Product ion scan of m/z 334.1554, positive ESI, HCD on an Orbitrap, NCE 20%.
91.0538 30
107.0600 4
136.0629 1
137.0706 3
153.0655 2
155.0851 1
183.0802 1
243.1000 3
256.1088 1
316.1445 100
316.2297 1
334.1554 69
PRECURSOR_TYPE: [M+H]+. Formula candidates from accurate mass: C9H24FN5O5S (-0.3 ppm), C20H19N3O2 (+1.2 ppm), C15H22F3N3S (-1.6 ppm), C9H22ClF2N7O2 (-3.1 ppm), C10H20FN9OS (-4.3 ppm); 24 CHNOPSFCl formulas within 5 ppm. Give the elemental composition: C20H19N3O2. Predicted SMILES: Cc1ncnc(C(=O)Nc2ccc(OCc3ccccc3)cc2)c1C.
